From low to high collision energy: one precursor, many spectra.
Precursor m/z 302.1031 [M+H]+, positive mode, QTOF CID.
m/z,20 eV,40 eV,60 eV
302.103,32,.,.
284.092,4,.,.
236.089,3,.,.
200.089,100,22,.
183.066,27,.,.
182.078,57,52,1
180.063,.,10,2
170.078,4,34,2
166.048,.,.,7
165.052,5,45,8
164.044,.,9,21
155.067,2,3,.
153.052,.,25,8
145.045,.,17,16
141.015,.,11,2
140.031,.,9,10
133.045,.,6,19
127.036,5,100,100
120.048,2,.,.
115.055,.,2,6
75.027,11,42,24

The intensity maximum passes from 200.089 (C10H12F2NO+) at low energy to 127.036 (C7H5F2+) at high energy.
1. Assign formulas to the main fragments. 200.089 C10H12F2NO+, 182.078 C10H10F2N+, 170.078 C9H10F2N+, 165.052 C10H7F2+, 164.044 C10H6F2+, 153.052 C9H7F2+, 145.045 C7H7F2O+, 141.015 C7H3F2O+
2. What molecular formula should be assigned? C14H17F2NO2S
3. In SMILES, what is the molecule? CSC(C)C(=O)NC1CCOC1c1ccc(F)c(F)c1
